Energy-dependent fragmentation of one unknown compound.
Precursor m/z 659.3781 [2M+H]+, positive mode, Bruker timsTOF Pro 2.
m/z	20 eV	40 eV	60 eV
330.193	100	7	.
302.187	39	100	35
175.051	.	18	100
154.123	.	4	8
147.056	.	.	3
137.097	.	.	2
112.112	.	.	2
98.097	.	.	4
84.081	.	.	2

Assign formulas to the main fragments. 330.193 C17H24N5O2+. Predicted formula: C17H23N5O2. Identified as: 3-ethyl-1-[4-methoxy-3-(1H-1,2,3,4-tetrazol-1-yl)benzoyl]-3-methylpiperidine. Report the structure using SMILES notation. CCC1(C)CCCN(C(=O)c2ccc(OC)c(-n3cnnn3)c2)C1.
